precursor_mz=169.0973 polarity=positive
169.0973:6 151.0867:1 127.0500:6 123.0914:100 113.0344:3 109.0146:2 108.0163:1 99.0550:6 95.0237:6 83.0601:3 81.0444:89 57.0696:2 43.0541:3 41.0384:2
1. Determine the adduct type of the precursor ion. [M+H]+
2. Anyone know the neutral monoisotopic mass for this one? 168.0899
3. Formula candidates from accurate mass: C8H12N2O2 (+0.9 ppm)
4. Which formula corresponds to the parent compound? C8H12N2O2
5. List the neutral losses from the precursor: C3H6 (propene) to 127.0500; CH2O2 (formic acid (or H2O + CO)) to 123.0914
6. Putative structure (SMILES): CC(C)n1ccc(CC(=O)O)n1
7. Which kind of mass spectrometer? Orbitrap ID-X
8. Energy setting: 30% (normalized)
